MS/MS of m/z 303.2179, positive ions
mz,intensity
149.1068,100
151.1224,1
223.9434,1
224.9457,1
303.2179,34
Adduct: [M+H]+
Candidate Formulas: C17H26N4O (-0.1 ppm), C12H26F4N4 (+4.2 ppm), C16H30O5 (+4.3 ppm); 6 CHNOPSFCl formulas within 5 ppm
Formula: C17H26N4O
Precursor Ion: C17H27N4O+
Fragments: 149.1068 C9H13N2+
Groups: amide, tertiary amine, piperazine, pyrazole
Smiles: Cn1nc2c(c1CN1CCN(C(=O)C3CC3)CC1)CCCC2
Instrument: Orbitrap ID-X
Collision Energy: NCE 20%
